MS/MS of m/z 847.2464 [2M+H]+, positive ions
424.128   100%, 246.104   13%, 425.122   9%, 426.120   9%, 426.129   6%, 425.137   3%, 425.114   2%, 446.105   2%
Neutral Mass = 423.1188
Formula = C21H21N5OS2
Smiles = CC1CCc2c(sc3nc(SC(C)c4nc5ccccc5c(=O)[nH]4)nc(N)c23)C1
Instrument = Bruker timsTOF Pro 2
Collision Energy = 20/40/60 eV combined
